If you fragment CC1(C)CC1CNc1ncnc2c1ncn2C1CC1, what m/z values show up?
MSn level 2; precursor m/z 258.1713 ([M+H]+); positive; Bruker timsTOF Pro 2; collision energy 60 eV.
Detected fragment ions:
STRONG [over 30%]:
119.0357 [C5H3N4+] 136.0621 [C5H6N5+]
MEDIUM [5 to 30%]:
92.0244 94.0401 105.0453 108.0430 109.0519 121.0515 [C5H5N4+] 132.0557 134.0712 135.0552 [C5H5N5+] 148.0629 [C6H6N5+] 176.0937 [C8H10N5+]
WEAK [up to 5%]:
78.0345 81.0320 107.0615 133.0514 [C6H5N4+] 159.0664 [C8H7N4+] 160.0606 [C7H6N5+] 174.0766 [C8H8N5+]
Collision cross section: 162.9
